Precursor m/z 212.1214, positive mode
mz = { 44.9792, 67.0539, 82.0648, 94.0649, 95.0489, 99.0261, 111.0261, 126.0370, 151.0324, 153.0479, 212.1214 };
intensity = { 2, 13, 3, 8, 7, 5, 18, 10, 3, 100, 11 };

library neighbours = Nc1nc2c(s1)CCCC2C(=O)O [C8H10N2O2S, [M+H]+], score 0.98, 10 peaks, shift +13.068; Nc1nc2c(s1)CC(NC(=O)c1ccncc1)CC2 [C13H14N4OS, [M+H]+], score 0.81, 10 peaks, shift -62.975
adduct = [M+H]+
neutral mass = 211.1143
candidate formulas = C10H17N3S (-0.9 ppm), C8H19FNO2P (+1.8 ppm), C7H15F2N3O2 (+4.2 ppm); 4 CHNOPSFCl formulas within 5 ppm
formula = C10H17N3S
groups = secondary amine; thiazole
smiles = CCCNC1CCc2nc(N)sc2C1
instrument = Orbitrap ID-X
collision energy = NCE 20/30/60 merged
